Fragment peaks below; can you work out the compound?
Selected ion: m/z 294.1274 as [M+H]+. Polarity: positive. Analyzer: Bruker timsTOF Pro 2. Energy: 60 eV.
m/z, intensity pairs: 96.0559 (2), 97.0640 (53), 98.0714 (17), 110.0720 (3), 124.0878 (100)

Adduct [M+H]+ -> M = 294.1274 - 1.0073 = 293.1201 Da
For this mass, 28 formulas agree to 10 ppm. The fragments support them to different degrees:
C12H13F2N7 +0.3 ppm, 100%
C14H19N3O2S +1.1 ppm, 100%
C9H14F3N7O -3.6 ppm, 100%
C10H19N3O7 -7.4 ppm, 100%
C11H21Cl2N5 +9.3 ppm, 100%
Both C14H19N3O2S and C12H13F2N7 annotate the same product ions, yet the formula is C14H19N3O2S (+1.1 ppm, RDBE 7).
Fragment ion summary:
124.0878 C6H10N3+, loss of C8H10O2S
110.0720 C5H8N3+, loss of C9H12O2S
98.0714 C4H8N3+, loss of C10H12O2S
Give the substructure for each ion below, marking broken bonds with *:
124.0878 *Cc1nnc(C)n1CC
110.0720 *c1nnc(C)n1CC
Correct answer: CCn1c(C)nnc1CS(=O)c1ccc(COC)cc1 with formula C14H19N3O2S
